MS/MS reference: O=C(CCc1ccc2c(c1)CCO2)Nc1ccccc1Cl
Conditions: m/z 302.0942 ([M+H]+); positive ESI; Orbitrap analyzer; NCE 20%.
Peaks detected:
128.026 9 C6H7ClN+
133.065 100 C9H9O+
175.075 7 C11H11O2+
302.094 6 C17H17ClNO2+
